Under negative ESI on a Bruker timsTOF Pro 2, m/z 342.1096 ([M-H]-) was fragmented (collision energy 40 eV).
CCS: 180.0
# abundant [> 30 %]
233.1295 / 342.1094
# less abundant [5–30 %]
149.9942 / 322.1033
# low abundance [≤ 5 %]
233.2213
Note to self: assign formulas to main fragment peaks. 322.1033 C15H17FN3O2S-; 149.9942 C3H2F2N3S-. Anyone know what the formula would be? C15H19F2N3O2S. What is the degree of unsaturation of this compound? 7. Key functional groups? amide; alcohol. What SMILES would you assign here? O=C(CC12CC3CC(CC(O)(C3)C1)C2)Nc1nnc(C(F)F)s1. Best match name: N-[5-(difluoromethyl)-1,3,4-thiadiazol-2-yl]-2-(3-hydroxyadamantan-1-yl)acetamide.
